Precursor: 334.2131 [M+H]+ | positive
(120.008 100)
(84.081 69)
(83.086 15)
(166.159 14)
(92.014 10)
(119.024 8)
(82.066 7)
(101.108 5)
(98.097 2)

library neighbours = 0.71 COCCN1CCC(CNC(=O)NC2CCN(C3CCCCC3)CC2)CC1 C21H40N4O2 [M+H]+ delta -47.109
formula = C18H27N3O3
diagnostic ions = 84.081 = tetrahydropyridinium (piperidine type)
smiles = C1CCC(N2CCC(NC(=O)c3ccc(C(=O)OC)[nH]3)CC2)CC1
name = methyl 5-[(1-cyclohexylpiperidin-4-yl)carbamoyl]-1H-pyrrole-2-carboxylate
instrument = Bruker timsTOF Pro 2
collision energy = 60 eV
ccs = 187.8
